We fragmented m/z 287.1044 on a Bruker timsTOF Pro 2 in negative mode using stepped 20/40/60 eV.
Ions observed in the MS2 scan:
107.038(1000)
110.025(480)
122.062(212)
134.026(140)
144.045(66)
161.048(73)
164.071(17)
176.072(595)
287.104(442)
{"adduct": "[M-H]-", "formula": "C15H16N2O4", "smiles": "COc1ccccc1NC(=O)CCNC(=O)c1ccoc1"}
